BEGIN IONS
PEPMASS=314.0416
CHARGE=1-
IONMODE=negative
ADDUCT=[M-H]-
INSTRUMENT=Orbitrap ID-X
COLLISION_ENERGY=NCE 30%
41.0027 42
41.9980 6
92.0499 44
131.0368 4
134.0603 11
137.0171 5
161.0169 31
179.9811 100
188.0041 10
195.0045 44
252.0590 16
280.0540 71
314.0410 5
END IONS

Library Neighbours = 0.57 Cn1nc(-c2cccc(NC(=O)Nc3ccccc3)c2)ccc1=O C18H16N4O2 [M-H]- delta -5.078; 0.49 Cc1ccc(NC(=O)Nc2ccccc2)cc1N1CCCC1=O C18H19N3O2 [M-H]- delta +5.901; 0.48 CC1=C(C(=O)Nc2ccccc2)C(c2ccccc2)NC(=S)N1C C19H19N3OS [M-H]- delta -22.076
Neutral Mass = 315.0500
Formula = C15H13N3OS2
Fragments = 195.0045 C8H7N2S2-, 179.9811 C7H4N2S2-, 134.0603 C8H8NO-, 92.0499 C6H6N-, 41.0027 C2HO-
Smiles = O=C(CSCc1ccc2nsnc2c1)Nc1ccccc1
